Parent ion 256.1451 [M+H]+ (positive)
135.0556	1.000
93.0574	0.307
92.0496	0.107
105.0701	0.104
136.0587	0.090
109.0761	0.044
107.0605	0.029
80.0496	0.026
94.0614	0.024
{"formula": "C15H17N3O", "fragments": "135.0556 C7H7N2O+, 93.0574 C6H7N+, 92.0496 C6H6N+", "rdbe": "9", "groups": "urea; benzene ring; pyridine", "smiles": "Cc1ccccc1CNC(=O)NCc1cccnc1", "instrument": "Bruker timsTOF Pro 2", "collision_energy": "40 eV", "ccs": "161.0"}
